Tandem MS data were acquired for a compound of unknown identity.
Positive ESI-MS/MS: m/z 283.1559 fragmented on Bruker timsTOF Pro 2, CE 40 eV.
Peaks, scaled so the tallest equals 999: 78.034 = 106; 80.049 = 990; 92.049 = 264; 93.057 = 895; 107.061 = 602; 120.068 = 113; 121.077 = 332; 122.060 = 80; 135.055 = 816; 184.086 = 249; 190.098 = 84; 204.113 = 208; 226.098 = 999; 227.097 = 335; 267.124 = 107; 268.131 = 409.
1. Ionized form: [M+H]+
2. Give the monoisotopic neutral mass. 282.1481
3. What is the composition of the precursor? C16H19N4O+
4. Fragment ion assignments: 226.098 C13H12N3O+; 135.055 C7H7N2O+; 107.061 C6H7N2+; 93.057 C6H7N+; 80.049 C5H6N+
5. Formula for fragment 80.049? C5H6N+
6. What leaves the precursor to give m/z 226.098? C3H7N
7. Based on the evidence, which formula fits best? C16H18N4O
8. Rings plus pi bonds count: 10
9. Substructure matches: amide, aniline nitrogen, pyridine
10. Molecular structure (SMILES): C=CCNC(=O)c1ccc(N(C)Cc2ccncc2)nc1
